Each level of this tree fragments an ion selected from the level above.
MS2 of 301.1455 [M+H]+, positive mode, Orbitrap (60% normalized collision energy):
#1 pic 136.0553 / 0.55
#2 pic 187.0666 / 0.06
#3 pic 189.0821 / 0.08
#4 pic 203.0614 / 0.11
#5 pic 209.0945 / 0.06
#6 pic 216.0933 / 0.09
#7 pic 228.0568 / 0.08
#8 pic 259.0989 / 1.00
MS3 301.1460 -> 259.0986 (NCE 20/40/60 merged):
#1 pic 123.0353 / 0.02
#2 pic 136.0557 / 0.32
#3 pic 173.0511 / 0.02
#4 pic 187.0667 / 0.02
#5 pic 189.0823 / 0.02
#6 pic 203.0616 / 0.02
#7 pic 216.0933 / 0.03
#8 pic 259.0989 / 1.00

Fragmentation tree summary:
C16H18FN4O+ -(C3H6)-> C13H12FN4O+
{"formula": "C16H17FN4O", "smiles": "Cc1nnc(OC(C)C)c2nn(-c3ccccc3F)c(C)c12"}
